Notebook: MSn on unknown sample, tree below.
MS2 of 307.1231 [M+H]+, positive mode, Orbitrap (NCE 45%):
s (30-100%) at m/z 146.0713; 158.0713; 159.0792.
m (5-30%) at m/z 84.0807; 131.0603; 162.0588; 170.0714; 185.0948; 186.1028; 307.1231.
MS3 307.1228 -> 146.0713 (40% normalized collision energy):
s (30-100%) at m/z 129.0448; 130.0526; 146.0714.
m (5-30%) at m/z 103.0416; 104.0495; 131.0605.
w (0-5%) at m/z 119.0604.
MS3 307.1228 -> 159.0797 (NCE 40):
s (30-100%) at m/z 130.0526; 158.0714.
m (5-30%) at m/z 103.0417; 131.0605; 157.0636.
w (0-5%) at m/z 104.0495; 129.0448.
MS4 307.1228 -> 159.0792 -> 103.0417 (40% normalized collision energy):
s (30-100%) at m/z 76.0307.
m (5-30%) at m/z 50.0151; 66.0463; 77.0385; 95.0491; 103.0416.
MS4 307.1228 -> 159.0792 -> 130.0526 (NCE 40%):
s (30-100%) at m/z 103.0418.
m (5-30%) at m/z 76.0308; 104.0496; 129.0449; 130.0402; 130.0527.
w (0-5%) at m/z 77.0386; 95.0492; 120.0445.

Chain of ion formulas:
C14H19N4O2S+ -(C6H11NO2S)-> C8H8N3+
C14H19N4O2S+ -(C5H10NO2S)-> C9H9N3+ -(C2H4N2)-> C7H5N+
C14H19N4O2S+ -(C5H10NO2S)-> C9H9N3+ -(CH3N)-> C8H6N2+
formula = C14H18N4O2S
smiles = CS(=O)(=O)N1CCC(CNc2ncnc3ccccc23)C1
